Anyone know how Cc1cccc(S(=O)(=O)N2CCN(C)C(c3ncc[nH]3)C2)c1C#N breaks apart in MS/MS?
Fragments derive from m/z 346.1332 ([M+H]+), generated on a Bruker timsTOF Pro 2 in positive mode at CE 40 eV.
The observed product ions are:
strong (>30%): 97.077 [C5H9N2+]
medium (5-30%): 278.097 [C13H16N3O2S+] 197.108 171.093
weak (<5%): 214.135 199.111 82.053 [C4H6N2+] 69.046 [C3H5N2+]
Collision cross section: 174.3
